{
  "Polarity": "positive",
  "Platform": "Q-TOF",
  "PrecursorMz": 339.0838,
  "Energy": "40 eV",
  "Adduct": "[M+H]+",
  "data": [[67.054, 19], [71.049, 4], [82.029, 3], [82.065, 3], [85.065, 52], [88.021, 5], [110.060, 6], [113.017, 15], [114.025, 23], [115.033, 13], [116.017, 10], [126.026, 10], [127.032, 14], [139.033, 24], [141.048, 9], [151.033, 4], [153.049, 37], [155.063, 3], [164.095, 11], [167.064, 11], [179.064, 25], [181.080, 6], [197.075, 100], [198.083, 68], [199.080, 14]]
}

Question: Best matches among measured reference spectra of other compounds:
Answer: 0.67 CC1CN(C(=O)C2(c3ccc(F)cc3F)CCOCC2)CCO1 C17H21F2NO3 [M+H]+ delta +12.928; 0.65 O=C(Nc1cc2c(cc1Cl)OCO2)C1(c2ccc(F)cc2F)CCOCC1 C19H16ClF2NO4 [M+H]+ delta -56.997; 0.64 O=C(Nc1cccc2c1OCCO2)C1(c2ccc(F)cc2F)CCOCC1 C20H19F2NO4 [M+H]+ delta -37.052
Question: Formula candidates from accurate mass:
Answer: C23H14OS (0.0 ppm), C17H13F3O4 (-0.2 ppm), C15H18N2O3S2 (+1.9 ppm), C15H18F4S2 (-6.2 ppm); 108 CHNOPSFCl formulas within 10 ppm
Question: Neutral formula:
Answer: C15H18N2O3S2
Question: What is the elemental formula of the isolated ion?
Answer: C15H19N2O3S2+
Question: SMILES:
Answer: O=S(=O)(Cc1csc(NCC2CCCO2)n1)c1ccccc1
